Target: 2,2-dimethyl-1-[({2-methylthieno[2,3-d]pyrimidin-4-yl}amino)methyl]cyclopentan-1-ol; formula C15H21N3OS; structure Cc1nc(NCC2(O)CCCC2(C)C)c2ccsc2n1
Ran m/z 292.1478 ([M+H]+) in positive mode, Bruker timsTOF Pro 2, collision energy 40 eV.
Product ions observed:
high [over 30%]	166.0439 / 178.0440
mid [5 to 30%]	149.0173 / 189.0485 / 204.0593 / 205.0672 / 274.1376
